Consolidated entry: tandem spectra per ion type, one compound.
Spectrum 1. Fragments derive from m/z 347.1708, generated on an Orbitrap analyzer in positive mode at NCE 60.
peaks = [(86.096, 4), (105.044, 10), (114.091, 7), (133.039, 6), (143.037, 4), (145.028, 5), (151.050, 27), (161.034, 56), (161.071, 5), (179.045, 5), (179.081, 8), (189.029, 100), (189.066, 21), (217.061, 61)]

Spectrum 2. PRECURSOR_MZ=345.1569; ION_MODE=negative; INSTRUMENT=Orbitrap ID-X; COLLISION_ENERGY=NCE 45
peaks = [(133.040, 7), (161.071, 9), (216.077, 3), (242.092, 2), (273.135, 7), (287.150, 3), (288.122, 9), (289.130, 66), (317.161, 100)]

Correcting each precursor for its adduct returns 346.1635 from 347.1708 as [M+H]+; 346.1642 from 345.1569 as [M-H]-.
- Formula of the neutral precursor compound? C17H22N4O4
- Major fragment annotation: from the [M-H]- precursor, 317.161 C16H21N4O3-; 289.130 C14H17N4O3-; 273.135 C14H17N4O2-; 161.071 C9H9N2O-; 133.040 C7H5N2O-
- Elucidated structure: CCn1c(=O)c(=O)[nH]c2cc(C(=O)NCC3CN(C)CCO3)ccc21
